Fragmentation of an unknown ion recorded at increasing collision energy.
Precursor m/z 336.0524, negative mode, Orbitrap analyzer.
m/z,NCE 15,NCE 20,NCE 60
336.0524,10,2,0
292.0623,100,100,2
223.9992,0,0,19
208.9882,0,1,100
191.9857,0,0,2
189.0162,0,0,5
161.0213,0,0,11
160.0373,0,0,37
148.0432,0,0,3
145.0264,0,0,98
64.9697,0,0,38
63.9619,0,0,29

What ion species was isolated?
[M-H]-
What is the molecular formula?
C13H14F3NO4S
Canonical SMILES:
O=C(O)CC1CCCN1S(=O)(=O)c1cccc(C(F)(F)F)c1
